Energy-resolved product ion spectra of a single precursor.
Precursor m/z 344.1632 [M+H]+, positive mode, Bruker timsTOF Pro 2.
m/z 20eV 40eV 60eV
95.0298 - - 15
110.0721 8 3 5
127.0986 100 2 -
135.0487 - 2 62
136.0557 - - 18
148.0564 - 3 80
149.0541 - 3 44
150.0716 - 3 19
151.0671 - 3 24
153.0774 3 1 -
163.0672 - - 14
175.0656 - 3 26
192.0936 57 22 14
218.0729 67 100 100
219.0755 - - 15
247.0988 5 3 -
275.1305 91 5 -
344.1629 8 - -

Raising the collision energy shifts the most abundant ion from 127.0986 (C5H11N4+) to 218.0729 (C11H9FN3O+).
Predicted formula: C16H18FN7O. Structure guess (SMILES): c1(-n2nc(NC(=O)NCCCn3ccnn3)cc2C)cccc(F)c1. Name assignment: 3-[1-(3-fluorophenyl)-5-methyl-1H-pyrazol-3-yl]-1-[3-(1H-1,2,3-triazol-1-yl)propyl]urea.
